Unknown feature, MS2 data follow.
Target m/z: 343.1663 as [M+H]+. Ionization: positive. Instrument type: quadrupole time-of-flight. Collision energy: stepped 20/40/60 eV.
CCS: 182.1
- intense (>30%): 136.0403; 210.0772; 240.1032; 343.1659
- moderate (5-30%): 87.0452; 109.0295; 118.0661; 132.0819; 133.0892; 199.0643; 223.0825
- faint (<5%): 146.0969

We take [M+H]+, so the intact neutral weighs 343.1663 - 1.0073 = 342.1590 Da.
For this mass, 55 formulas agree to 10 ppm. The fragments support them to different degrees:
C19H22N2O4 +3.1 ppm, 98%
C14H23ClN6O2 +5.6 ppm, 100%
C13H23N6O3P +6.1 ppm, 100%
Fragment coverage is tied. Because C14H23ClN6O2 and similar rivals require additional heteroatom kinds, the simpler C19H22N2O4 is chosen (+3.1 ppm; RDBE 10).
Subformula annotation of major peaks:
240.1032 C15H14NO2+, loss of C4H9NO2
210.0772 C10H12NO4+, loss of C9H11N
136.0403 C7H6NO2+, loss of C12H17NO2
118.0661 C8H8N+, loss of C11H15NO4
109.0295 C6H5O2+, loss of C13H18N2O2
Q: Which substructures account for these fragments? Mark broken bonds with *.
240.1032 *C(=O)c1ccoc1CN1c2ccccc2CC1C
210.0772 *Cc1occc1C(=O)NCCC(=O)OC
118.0661 *C1Cc2ccccc2N1*
109.0295 *Cc1occc1C(*)=O
Confirmed: COC(=O)CCNC(=O)c1ccoc1CN1c2ccccc2CC1C (C19H22N2O4).
